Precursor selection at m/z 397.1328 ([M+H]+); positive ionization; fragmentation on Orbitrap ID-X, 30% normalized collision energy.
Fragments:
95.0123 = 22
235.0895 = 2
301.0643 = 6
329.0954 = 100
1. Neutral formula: C20H20N4O3S
2. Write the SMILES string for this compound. CCOc1ccc2nc(N(CCCn3ccnc3)C(=O)c3ccco3)sc2c1
